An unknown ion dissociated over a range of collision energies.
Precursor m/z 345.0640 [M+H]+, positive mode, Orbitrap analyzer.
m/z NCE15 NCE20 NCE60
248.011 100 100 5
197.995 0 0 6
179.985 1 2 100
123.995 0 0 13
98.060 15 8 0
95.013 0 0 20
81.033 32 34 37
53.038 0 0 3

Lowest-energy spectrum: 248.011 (C12H7ClNO3+) on top. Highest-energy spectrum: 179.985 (C8H3ClNO2+) on top.
Fragment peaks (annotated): 248.011 C12H7ClNO3+; 179.985 C8H3ClNO2+; 123.995 C6H3ClN+; 98.060 C5H8NO+; 95.013 C5H3O2+; 81.033 C5H5O+
Give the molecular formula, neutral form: C17H13ClN2O4
Structure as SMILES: O=C(Nc1ccc(Cl)cc1C(=O)NCc1ccco1)c1ccco1
